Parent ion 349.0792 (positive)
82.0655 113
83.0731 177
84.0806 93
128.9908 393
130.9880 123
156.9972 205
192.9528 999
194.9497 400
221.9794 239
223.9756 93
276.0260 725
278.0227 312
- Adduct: [M+H]+
- Give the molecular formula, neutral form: C14H18ClFN2O3S
- Structural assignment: CN(C)C(=O)C1CCCN(S(=O)(=O)c2cccc(Cl)c2F)C1
- What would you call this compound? 1-(3-chloro-2-fluorobenzenesulfonyl)-N,N-dimethylpiperidine-3-carboxamide
- Instrument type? Bruker timsTOF Pro 2
- Which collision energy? 40 eV
- CCS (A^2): 173.3
